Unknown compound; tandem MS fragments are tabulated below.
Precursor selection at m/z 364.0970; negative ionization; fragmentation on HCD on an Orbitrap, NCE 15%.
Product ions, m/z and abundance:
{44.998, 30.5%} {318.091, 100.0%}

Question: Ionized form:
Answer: [M+HCOO]-
Question: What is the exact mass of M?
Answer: 319.0991
Question: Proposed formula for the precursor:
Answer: C16H18N3O5S-
Question: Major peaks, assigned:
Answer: 318.091 C15H16N3O3S-
Question: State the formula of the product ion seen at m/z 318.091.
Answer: C15H16N3O3S-
Question: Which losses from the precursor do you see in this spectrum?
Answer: CH2O2 (formic acid from the adduct) to 318.091
Question: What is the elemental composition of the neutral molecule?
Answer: C15H17N3O3S
Question: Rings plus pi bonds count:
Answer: 9
Question: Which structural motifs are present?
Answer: amide, sulfonamide, benzene ring, pyridine
Question: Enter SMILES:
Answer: C(NC(=O)c1ccc(S(=O)(=O)N(C)C)cc1)c1ccccn1
Question: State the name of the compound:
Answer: 4-(dimethylsulfamoyl)-N-(pyridin-2-ylmethyl)benzamide
